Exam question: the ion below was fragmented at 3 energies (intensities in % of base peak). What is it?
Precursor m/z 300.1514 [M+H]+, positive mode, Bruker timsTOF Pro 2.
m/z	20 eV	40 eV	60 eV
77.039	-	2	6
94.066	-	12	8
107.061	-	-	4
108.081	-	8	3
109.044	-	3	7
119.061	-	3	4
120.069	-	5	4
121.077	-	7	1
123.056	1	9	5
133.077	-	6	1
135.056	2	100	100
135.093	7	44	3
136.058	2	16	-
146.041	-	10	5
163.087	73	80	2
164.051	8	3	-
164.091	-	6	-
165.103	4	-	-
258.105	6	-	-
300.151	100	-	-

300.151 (C17H19FN3O+) dominates at low energy and 135.056 (C7H7N2O+) at high energy.
1. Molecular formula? C17H18FN3O
2. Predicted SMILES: N1(C(=O)c2cn(C)nc2C2CCC2)CCc2cc(F)ccc21
3. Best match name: 1-(3-cyclobutyl-1-methyl-1H-pyrazole-4-carbonyl)-5-fluoro-2,3-dihydro-1H-indole
